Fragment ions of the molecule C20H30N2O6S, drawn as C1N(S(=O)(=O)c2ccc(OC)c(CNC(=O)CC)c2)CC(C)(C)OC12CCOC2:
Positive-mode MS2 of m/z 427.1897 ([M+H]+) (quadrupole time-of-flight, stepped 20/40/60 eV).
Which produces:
strong (>30%): 83.050 [C5H7O+] 84.081 [C5H10N+] 136.076 [C8H10NO+] 137.060 [C8H9O2+] 171.126 [C9H17NO2+] 184.043 [C8H10NO2S+] 240.070 [C11H14NO3S+] 256.064 [C11H14NO4S+] 339.138 [C16H23N2O4S+] 427.190 [C20H31N2O6S+]
medium (5-30%): 170.118 [C9H16NO2+] 409.179 [C20H29N2O5S+]
CCS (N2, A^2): 193.0
